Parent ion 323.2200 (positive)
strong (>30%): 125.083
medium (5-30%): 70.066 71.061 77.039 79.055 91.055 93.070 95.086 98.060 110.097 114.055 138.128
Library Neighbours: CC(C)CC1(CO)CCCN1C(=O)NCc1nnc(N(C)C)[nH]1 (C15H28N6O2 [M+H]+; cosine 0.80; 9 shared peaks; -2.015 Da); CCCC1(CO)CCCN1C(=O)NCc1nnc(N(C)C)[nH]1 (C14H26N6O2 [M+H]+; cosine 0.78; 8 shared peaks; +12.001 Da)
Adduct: [M+H]+
Formula: C15H26N6O2
Precursor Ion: C15H27N6O2+
Smiles: CN(C)c1nnc(CNC(=O)N2CCCC2C2CCCC2O)[nH]1
Instrument: Bruker timsTOF Pro 2
Collision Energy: 60 eV
Ccs: 178.3
